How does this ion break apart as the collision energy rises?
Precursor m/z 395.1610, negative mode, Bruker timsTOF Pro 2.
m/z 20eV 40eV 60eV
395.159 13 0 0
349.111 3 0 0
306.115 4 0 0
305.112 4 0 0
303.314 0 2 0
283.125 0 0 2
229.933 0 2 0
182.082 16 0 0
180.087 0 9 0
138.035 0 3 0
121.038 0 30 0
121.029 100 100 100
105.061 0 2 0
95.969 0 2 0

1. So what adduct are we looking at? [M-H]-
2. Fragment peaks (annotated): 121.029 C7H5O2-
3. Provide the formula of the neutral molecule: C22H24N2O5
4. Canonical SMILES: COc1ccc(C)cc1N1CC(C(=O)N2CCOc3cc(O)ccc3C2)CC1=O
